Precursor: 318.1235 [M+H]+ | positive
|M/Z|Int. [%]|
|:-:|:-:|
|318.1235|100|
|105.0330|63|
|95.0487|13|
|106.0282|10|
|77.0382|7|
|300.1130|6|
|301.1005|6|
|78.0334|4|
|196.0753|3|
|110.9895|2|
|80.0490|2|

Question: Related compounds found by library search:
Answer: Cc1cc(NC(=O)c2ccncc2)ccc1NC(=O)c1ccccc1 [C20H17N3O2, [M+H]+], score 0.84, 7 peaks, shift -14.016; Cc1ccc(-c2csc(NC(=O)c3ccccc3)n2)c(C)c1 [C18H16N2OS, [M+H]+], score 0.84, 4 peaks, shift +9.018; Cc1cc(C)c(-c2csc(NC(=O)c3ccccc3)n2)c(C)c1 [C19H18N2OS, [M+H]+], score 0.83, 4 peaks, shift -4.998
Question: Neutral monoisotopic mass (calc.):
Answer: 317.1164
Question: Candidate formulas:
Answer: C11H16F5N3O2 (-0.1 ppm), C9H13F2N9O2 (+0.6 ppm), C19H15N3O2 (-0.6 ppm), C13H21Cl2N5 (-3.7 ppm); 27 CHNOPSFCl formulas within 5 ppm
Question: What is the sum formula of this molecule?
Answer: C19H15N3O2
Question: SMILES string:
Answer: O=C(Nc1ccc(NC(=O)c2cccnc2)cc1)c1ccccc1
Question: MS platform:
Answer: Orbitrap ID-X
Question: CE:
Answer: stepped or merged NCE 15/20/45/60
